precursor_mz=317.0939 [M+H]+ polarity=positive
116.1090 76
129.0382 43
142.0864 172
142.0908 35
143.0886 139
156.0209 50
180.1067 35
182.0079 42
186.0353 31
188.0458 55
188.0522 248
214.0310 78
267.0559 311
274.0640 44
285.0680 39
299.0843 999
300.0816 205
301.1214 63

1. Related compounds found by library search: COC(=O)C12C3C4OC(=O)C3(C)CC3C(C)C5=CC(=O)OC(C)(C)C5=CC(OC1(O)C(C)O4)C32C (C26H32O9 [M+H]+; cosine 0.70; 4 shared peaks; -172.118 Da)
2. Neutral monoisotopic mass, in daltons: 316.0871
3. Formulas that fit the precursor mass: C8H15ClF2N6O3 (+1.3 ppm), C13H14F2N2O5 (-1.4 ppm), C8H20N4O5S2 (-2.8 ppm); 69 CHNOPSFCl formulas within 10 ppm
4. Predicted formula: C13H14F2N2O5
5. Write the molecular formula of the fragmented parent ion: C13H15F2N2O5+
6. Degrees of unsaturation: 7
7. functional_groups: ester, amide, alcohol, methoxy, benzene ring, aryl fluoride
8. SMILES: COC(=O)c1cc(NC(=O)C(=O)NCC(C)O)c(F)cc1F
9. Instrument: Bruker timsTOF Pro 2
10. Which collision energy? 20 eV
11. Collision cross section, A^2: 167.1
